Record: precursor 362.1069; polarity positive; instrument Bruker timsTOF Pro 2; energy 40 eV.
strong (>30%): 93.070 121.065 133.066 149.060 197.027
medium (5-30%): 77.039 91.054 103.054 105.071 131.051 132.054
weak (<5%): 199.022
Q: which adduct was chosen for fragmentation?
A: [M+H]+
Q: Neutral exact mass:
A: 361.0984
Q: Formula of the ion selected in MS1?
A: C18H20NO5S+
Q: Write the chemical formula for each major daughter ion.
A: 197.027 C9H9O3S+, 149.060 C9H9O2+, 133.066 C9H9O+, 121.065 C8H9O+, 105.071 C8H9+, 103.054 C8H7+, 93.070 C7H9+, 91.054 C7H7+
Q: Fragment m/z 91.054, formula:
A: C7H7+
Q: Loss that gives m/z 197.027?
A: C9H11NO2
Q: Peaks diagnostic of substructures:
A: 91.054 = benzyl/tropylium, 77.039 = phenyl
Q: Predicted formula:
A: C18H19NO5S
Q: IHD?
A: 10
Q: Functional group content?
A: carboxylic acid; sulfonamide; benzene ring
Q: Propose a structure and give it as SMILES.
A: CC1Cc2cc(S(=O)(=O)NCc3ccccc3CC(=O)O)ccc2O1
